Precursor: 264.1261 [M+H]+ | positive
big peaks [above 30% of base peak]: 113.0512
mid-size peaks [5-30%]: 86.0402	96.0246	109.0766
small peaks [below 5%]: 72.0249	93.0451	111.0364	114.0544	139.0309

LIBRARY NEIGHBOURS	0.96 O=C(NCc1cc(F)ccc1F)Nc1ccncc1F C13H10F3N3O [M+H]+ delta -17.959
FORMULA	C12H14FN5O
FRAGMENTS	113.0512 C5H6FN2+; 96.0246 C5H3FN+; 93.0451 C5H5N2+
SMILES	n1ccc(NC(=O)NCc2cnn(C)c2C)c(F)c1
INSTRUMENT	Bruker timsTOF Pro 2
COLLISION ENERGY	60 eV
CCS	163.5
